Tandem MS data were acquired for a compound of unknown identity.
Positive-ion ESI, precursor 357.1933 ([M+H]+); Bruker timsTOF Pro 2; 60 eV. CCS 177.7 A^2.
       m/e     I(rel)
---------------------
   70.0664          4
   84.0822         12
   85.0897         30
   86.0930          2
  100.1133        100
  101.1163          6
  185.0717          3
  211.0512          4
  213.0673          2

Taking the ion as [M+H]+, the neutral mass is 357.1933 - 1.0073 = 356.1860 Da.
Tolerance 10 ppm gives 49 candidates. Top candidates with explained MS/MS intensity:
C16H25FN4O4 +0.1 ppm, 95%
C13H30Cl2N6O +0.6 ppm, 94%
C17H29N2O4P -1.3 ppm, 94%
C12H24N10OS +1.4 ppm, 94%
C19H24N4O3 +3.3 ppm, 95%
Result: C19H24N4O3 (+3.3 ppm, RDBE 10). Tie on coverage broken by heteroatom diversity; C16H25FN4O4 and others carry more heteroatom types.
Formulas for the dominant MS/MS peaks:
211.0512 C12H7N2O2+, loss of C7H18N2O
100.1133 C6H14N+, loss of C13H11N3O3
85.0897 C5H11N+, loss of C14H14N3O3
84.0822 C5H10N+, loss of C14H15N3O3
70.0664 C4H8N+, loss of C15H17N3O3
Fragment-to-structure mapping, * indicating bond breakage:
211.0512 *c1ccc(Oc2cccc(C(N)=O)c2)nc1
100.1133 *C(C(C)C)N(C)C
Spectrum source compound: CC(C)C(C(=O)Nc1ccc(Oc2cccc(C(N)=O)c2)nc1)N(C)C, C19H24N4O3.
